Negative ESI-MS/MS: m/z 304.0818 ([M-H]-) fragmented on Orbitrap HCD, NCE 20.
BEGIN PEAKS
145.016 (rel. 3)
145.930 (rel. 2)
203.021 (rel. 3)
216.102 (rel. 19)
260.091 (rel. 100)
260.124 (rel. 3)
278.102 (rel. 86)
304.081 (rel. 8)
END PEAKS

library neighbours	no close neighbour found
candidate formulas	C7H18F2N5O2PS (+1.3 ppm), C11H19F4NS2 (-1.4 ppm), C15H15NO6 (-2.8 ppm), C11H11F4N5O (-2.9 ppm), C9H20ClNO8 (+4.4 ppm); 19 CHNOPSFCl formulas within 5 ppm
formula	C15H15NO6
fragments	260.091 C14H14NO4-, 216.102 C13H14NO2-, 145.016 C8H3NO2-
groups	carboxylic acid; imide; benzene ring
smiles	CC(C)CC(C(=O)O)N1C(=O)c2ccc(C(=O)O)cc2C1=O
